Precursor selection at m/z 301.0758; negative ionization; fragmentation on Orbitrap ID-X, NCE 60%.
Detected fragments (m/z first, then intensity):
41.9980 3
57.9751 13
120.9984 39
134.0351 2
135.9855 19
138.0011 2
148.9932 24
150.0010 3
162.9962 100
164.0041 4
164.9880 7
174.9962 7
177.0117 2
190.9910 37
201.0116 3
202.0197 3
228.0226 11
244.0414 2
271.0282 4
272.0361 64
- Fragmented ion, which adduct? [M-H]-
- Empirical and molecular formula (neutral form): C14H14N4O2S
- Note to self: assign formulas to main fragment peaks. 272.0361 C12H8N4O2S-, 271.0282 C12H7N4O2S-, 228.0226 C11H6N3OS-, 190.9910 C8H3N2O2S-, 174.9962 C8H3N2OS-, 164.0041 C7H4N2OS-, 162.9962 C7H3N2OS-, 120.9984 C6H3NS-
- Proposed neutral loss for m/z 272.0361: C2H5
- What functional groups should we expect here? amide, benzene ring, pyrazole, thiazole
- Structure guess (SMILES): CCOc1ccc2nc(NC(=O)c3ccnn3C)sc2c1
